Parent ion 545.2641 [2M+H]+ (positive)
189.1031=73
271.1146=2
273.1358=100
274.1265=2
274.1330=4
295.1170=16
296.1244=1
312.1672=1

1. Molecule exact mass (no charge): 272.1273
2. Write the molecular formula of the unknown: C14H16N4O2
3. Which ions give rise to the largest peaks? 273.1358 C14H17N4O2+; 189.1031 C11H13N2O+
4. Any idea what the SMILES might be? Cc1noc(C(C)Nc2ccc3c(c2)C(=O)NCC3)n1
5. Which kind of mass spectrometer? Bruker timsTOF Pro 2
6. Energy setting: 20 eV
7. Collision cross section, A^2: 228.5
